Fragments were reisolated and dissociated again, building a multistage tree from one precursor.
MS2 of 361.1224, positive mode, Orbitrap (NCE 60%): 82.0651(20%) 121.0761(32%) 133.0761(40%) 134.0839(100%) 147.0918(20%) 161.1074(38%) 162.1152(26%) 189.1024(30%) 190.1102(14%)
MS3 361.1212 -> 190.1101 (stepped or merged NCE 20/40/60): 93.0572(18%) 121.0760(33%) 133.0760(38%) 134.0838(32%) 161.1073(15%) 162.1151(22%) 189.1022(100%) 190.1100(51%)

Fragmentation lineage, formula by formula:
C18H21N2O4S+ -(C7H7O3S)-> C11H14N2O+
{"adduct": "[M+H]+", "formula": "C18H20N2O4S", "smiles": "COc1ccc(S(=O)(=O)Nc2cccc(N3CCCCC3=O)c2)cc1"}
